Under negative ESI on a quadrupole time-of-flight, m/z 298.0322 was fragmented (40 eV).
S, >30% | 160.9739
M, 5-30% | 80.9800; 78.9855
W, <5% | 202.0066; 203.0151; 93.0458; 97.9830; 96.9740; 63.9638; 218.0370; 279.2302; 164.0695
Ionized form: [M-H]-. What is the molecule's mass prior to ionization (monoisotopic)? 299.0398. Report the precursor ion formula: C11H12N3O3S2-. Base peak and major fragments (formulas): 202.0066 C9H4N3OS-, 160.9739 C5H5O2S2-, 93.0458 C5H5N2-, 80.9800 C4HS-, 78.9855 CH3O2S-. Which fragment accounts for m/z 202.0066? C9H4N3OS-. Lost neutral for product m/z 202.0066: C2H8O2S. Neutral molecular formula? C11H13N3O3S2. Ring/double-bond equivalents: 7. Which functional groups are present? amide; thiophene; imidazole. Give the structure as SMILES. c1(S(C)(=O)=O)ccc(C(=O)NC(C)c2ncc[nH]2)s1.
